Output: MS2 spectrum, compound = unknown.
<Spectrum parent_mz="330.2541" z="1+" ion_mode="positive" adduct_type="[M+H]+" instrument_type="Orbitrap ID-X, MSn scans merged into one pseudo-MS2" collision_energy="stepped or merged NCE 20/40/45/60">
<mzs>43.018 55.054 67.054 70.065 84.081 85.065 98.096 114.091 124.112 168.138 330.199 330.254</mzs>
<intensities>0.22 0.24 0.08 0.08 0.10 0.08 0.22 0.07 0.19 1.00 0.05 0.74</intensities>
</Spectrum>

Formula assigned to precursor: C20H32N3O+. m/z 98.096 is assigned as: C6H12N+. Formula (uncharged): C20H31N3O. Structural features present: tertiary amine; aniline nitrogen; benzene ring; piperidine; piperazine. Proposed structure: c1ccc(N2CCN(C3CCN(CC4CCCO4)CC3)CC2)cc1.
